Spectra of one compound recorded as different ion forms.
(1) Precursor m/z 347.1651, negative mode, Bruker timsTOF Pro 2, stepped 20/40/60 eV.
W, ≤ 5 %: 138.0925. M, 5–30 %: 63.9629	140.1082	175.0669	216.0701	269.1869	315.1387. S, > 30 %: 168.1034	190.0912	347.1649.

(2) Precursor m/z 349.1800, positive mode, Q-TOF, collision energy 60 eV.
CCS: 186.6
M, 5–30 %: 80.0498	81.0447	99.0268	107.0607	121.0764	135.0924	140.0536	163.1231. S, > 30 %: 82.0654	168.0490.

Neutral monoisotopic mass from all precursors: 348.1724 from 347.1651 as [M-H]-; 348.1727 from 349.1800 as [M+H]+.
What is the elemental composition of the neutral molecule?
C15H28N2O5S
Assign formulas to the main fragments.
from the [M-H]- precursor, 216.0701 C9H14NO3S-; 190.0912 C8H16NO2S-; 175.0669 C7H13NO2S-; 140.1082 C8H14NO-; 63.9629 O2S-
Structure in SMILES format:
C1C(OC)CC(CO)N1C(=O)CS(=O)(=O)NC1CCC(C)CC1
